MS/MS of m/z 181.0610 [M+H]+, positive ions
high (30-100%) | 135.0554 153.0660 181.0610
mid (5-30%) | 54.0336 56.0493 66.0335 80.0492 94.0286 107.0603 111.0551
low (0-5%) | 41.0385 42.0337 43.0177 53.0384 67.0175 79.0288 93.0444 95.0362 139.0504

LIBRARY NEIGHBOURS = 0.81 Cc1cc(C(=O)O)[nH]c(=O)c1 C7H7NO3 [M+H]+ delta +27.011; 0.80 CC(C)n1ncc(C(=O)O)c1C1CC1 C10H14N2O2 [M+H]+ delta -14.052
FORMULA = C8H8N2O3
NEUTRAL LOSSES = CO (carbon monoxide) to 153.0660, CH2O2 (formic acid (or H2O + CO)) to 135.0554
SMILES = CC(=O)Nc1ccc(C(=O)O)nc1
NAME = 5-acetamidopyridine-2-carboxylic acid
INSTRUMENT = Orbitrap ID-X
COLLISION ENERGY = NCE 20/30/60 merged
